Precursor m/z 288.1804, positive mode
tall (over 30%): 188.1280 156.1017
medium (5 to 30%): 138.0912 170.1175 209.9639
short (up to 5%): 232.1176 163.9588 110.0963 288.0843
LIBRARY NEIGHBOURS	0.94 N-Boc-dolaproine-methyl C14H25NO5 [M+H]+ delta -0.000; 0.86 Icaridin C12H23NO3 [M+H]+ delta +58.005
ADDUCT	[M+H]+
CANDIDATE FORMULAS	C14H25NO5 (-0.5 ppm), C10H21F4N5 (-0.6 ppm), C15H29NS2 (-3.5 ppm); 4 CHNOPSFCl formulas within 5 ppm
FORMULA	C14H25NO5
FRAGMENTS	232.1176 C10H18NO5+; 188.1280 C9H18NO3+; 170.1175 C9H16NO2+; 156.1017 C8H14NO2+; 138.0912 C8H12NO+
NEUTRAL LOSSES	C4H8 (butene) to 232.1176, C5H8O2 (a Boc group, as isobutene + CO2) to 188.1280
SMILES	COC(C(C)C(=O)O)C1CCCN1C(=O)OC(C)(C)C
INSTRUMENT	Orbitrap ID-X
COLLISION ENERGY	NCE 20
